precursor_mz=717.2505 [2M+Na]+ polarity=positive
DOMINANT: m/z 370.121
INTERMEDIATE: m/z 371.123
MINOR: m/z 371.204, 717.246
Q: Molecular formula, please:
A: C17H21N3O3S
Q: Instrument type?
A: Bruker timsTOF Pro 2
Q: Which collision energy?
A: 20 eV
Q: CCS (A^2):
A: 255.5
